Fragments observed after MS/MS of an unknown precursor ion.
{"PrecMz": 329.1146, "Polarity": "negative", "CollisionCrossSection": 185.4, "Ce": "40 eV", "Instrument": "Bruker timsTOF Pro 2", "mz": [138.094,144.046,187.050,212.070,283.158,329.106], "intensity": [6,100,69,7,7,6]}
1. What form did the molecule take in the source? [M-H]-
2. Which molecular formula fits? C17H18N2O5
3. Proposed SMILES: O=C(O)CC1(NC(=O)c2coc(-c3ccccc3)n2)CCOCC1
4. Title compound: 2-[4-(2-phenyl-1,3-oxazole-4-amido)oxan-4-yl]acetic acid
